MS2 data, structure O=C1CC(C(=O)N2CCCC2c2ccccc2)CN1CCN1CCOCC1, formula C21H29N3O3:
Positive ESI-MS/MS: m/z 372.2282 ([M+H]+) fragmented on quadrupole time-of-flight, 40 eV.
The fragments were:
minor [up to 5%] at m/z 114.0917 [C6H12NO+] 160.1130 [C11H14N+] 256.1338 [C16H18NO2+].
intermediate [5 to 30%] at m/z 131.0862 [C10H11+] 372.2282 [C21H30N3O3+].
dominant [over 30%] at m/z 110.0605 [C6H8NO+] 285.1606 [C17H21N2O2+].
CCS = 181.1
